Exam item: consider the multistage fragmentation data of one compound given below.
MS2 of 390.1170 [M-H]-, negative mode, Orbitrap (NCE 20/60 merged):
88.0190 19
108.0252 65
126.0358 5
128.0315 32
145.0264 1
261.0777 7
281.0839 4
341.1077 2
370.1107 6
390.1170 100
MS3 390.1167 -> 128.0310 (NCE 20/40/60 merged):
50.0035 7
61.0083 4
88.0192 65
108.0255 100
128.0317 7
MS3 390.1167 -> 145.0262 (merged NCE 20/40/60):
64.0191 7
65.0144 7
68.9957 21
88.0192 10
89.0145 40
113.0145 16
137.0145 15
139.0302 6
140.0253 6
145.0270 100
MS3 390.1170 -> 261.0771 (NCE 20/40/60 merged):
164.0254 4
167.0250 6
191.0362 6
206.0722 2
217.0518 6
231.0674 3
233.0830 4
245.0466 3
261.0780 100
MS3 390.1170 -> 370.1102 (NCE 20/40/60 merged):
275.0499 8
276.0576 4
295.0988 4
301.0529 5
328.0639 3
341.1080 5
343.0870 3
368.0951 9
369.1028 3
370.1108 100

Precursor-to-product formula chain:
C21H14F2N5O- -(C15H10N4O)-> C6H4F2N-
C21H14F2N5O- -(C6H5F2N)-> C15H9N4O-
C21H14F2N5O- -(FH)-> C21H13FN5O-
1. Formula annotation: C21H15F2N5O
2. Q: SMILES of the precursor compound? Nc1ccc(F)c(C(=O)c2c[nH]c3ncc(-c4cnc(C5CC5)nc4)cc23)c1F
